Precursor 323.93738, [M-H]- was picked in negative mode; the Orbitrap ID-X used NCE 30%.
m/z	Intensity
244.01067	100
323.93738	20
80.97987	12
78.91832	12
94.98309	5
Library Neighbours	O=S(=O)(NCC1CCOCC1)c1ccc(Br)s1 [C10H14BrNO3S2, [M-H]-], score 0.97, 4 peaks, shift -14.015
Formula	C9H12BrNO3S2
Fragments	244.01067 C9H10NO3S2-; 80.97987 C4HS-; 78.91832 Br-
Neutral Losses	BrH (hydrogen bromide) to 244.01067
Smiles	O=S(=O)(NCC1CCCO1)c1ccc(Br)s1
Name	5-bromo-N-(2-oxolanylmethyl)-2-thiophenesulfonamide
